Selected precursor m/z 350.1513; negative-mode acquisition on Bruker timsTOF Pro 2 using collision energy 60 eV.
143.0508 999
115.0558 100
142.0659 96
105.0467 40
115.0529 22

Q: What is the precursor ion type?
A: [M-H]-
Q: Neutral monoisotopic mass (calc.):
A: 351.1583
Q: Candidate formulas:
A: C20H21N3O3 (+0.8 ppm), C17H22FN3O4 (-2.4 ppm), C15H30ClN3S2 (+4.6 ppm), C20H24ClF2N (+5.8 ppm); 53 CHNOPSFCl formulas within 10 ppm
Q: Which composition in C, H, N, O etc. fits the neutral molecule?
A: C20H21N3O3
Q: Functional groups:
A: amide, methoxy, benzene ring, pyrrolidine, imidazole
Q: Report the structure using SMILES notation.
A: COC1CC(c2ncc[nH]2)N(C(=O)COc2ccc3ccccc3c2)C1
